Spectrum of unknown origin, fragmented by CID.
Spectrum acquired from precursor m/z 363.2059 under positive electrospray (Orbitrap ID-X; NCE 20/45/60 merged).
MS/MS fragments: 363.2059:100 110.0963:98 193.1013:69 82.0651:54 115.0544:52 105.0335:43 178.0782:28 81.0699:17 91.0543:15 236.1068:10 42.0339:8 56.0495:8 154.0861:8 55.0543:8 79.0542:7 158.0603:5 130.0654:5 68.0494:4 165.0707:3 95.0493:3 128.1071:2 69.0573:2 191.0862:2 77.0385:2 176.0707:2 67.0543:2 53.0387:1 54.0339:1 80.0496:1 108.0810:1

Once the [M+H]+ adduct is accounted for, M = 363.2059 - 1.0073 = 362.1986 Da.
5 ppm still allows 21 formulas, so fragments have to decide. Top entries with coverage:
C16H23FN8O +2.0 ppm, 95%
C23H26N2O2 -2.2 ppm, 100%
C14H28FN6O2P -2.5 ppm, 88%
The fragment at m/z 154.0861 argues against C16H23FN8O, since only C23H26N2O2 gives a fit, namely C8H12NO2+.
Best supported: C23H26N2O2, mass error -2.2 ppm, RDBE 12.
Key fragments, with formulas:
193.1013 C15H13+, loss of C8H14N2O2
178.0782 C14H10+, loss of C9H17N2O2
115.0544 C9H7+, loss of C14H20N2O2
110.0963 C7H12N+, loss of C16H15NO2
91.0543 C7H7+, loss of C16H20N2O2; benzyl/tropylium
82.0651 C5H8N+, loss of C18H19NO2
81.0699 C6H9+, loss of C17H18N2O2
Fragment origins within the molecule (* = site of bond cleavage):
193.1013 *CCc1ccccc1C(*)c1ccccc1
178.0782 *Cc1ccccc1C(*)c1ccccc1
110.0963 *C1CN2CCC1CC2
82.0651 *C1CCN(*)CC1
Confirmed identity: Solifenacin, C23H26N2O2, c1ccccc1C1c2ccccc2CCN1C(=O)OC1CN2CCC1CC2
Any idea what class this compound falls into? Organoheterocyclic compounds > Tetrahydroisoquinolines > 1-phenyltetrahydroisoquinolines
